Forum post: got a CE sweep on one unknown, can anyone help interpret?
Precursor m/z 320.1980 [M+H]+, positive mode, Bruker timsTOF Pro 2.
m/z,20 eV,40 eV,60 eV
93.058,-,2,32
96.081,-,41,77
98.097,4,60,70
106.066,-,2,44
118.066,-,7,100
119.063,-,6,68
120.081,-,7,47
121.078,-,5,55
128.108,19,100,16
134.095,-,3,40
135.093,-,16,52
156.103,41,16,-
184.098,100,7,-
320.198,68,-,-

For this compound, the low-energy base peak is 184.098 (C9H14NO3+) and the high-energy base peak is 118.066 (C8H8N+).
- Assign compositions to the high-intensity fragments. 184.098 C9H14NO3+, 156.103 C8H14NO2+, 135.093 C8H11N2+, 128.108 C7H14NO+, 121.078 C7H9N2+, 120.081 C8H10N+, 119.063 C7H7N2+, 118.066 C8H8N+
- Which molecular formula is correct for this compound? C17H25N3O3
- Report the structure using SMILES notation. CCc1cnccc1CNC(=O)CN1CCCCC(OC)C1=O
- What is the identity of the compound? N-[(3-ethylpyridin-4-yl)methyl]-2-(3-methoxy-2-oxoazepan-1-yl)acetamide
